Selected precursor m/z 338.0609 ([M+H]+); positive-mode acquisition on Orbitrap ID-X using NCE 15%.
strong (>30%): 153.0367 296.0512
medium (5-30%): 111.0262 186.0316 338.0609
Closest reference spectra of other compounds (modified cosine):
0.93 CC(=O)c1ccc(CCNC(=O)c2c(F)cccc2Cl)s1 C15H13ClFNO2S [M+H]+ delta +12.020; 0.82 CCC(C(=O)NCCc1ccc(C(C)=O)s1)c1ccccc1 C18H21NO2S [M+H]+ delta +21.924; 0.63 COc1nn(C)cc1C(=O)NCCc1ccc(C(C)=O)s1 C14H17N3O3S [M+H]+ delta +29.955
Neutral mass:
337.0539
Candidate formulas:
C15H16NO4PS (-0.4 ppm), C16H16ClNO3S (-0.9 ppm), C9H22Cl2N3O2PS (-3.3 ppm), C19H9F2NO3 (-4.2 ppm); 47 CHNOPSFCl formulas within 5 ppm
From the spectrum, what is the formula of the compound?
C16H16ClNO3S
Annotate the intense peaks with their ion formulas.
296.0512 C14H15ClNO2S+, 186.0316 C8H9ClNO2+, 153.0367 C8H9OS+, 111.0262 C6H7S+
In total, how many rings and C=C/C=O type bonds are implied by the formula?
9
Resolved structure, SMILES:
CC(=O)c1ccc(CCNC(=O)COc2ccc(Cl)cc2)s1
